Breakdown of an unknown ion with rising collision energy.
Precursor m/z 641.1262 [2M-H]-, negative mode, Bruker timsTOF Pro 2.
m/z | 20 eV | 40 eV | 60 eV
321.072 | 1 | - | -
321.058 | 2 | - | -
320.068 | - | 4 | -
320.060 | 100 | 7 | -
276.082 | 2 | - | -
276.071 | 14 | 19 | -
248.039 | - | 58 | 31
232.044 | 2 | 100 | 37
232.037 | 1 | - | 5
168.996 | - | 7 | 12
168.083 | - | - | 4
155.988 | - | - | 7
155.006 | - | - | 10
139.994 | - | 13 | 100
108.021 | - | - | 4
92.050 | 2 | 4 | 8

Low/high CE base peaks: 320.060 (C15H14NO5S-) / 139.994 (C6H4O2S-).
{"fragments": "320.060 C15H14NO5S-; 276.071 C14H14NO3S-; 248.039 C12H10NO3S-; 232.044 C12H10NO2S-; 168.996 C7H5O3S-; 139.994 C6H4O2S-", "formula": "C15H15NO5S", "smiles": "CCOc1ccc(S(=O)(=O)Nc2ccccc2)cc1C(=O)O"}
